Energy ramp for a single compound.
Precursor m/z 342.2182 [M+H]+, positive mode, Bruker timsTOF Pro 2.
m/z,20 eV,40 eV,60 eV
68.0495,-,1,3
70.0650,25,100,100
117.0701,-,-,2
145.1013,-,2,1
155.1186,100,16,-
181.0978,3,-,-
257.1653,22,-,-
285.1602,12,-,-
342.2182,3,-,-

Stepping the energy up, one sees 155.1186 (C8H15N2O+) lose its lead to 70.0650 (C4H8N+).
{"fragments": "285.1602 C17H21N2O2+; 257.1653 C16H21N2O+; 155.1186 C8H15N2O+; 70.0650 C4H8N+", "formula": "C20H27N3O2", "smiles": "C1CC(C(=O)NC2CC2)N(C(=O)NCCC2Cc3ccccc3C2)C1"}
